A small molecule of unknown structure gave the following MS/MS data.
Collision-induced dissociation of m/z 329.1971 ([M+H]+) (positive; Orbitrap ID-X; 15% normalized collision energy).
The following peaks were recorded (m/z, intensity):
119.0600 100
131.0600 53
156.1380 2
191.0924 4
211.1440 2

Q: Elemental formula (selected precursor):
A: C18H25N4O2+
Q: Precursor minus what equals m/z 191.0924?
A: C9H14O
Q: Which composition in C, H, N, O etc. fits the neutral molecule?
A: C18H24N4O2
Q: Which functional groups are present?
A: urea, pyridine, pyrazole
Q: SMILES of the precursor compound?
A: c1cccn2ncc(CNC(=O)NC3CCOC4(CCCC4)C3)c12
